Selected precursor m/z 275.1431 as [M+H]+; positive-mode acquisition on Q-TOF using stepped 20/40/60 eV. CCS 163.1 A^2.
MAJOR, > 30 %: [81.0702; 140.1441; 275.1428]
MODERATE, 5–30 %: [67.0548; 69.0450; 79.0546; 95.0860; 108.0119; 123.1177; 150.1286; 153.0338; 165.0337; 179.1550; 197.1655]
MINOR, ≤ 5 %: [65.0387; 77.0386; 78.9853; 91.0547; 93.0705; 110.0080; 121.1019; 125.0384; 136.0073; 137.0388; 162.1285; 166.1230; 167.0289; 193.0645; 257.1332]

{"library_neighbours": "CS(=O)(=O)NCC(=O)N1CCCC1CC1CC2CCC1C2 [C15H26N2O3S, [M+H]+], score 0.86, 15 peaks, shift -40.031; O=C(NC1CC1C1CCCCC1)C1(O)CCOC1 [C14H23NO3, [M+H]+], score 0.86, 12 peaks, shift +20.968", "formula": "C12H22N2O3S", "precursor_ion": "C12H23N2O3S+", "groups": "amide; sulfonamide; pyrrolidine", "smiles": "CS(=O)(=O)NCC(=O)N1CCCC1C1CCCC1", "name": "N-[2-(2-cyclopentylpyrrolidin-1-yl)-2-oxoethyl]methanesulfonamide"}
